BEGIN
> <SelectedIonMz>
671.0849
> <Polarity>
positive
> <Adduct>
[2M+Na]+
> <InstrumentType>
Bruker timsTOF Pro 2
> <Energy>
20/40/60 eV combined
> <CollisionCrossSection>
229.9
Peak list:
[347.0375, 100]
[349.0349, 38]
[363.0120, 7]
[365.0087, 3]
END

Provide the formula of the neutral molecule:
C15H11ClF2N2O2
